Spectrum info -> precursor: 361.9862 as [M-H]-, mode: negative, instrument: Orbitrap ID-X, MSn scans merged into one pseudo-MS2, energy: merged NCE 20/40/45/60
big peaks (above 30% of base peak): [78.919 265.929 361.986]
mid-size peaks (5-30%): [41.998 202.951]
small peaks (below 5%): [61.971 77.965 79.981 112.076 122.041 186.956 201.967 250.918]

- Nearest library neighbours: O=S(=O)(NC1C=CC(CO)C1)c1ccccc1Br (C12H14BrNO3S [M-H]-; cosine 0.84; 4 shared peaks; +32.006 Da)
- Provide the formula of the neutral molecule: C13H15BrFNO3S
- Give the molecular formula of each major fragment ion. 265.929 C7H6BrFNO2S-; 112.076 C6H10NO-; 78.919 Br-; 41.998 CNO-
- Structure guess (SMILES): Cc1cc(S(=O)(=O)NC(=O)C2CC2(C)C)cc(Br)c1F
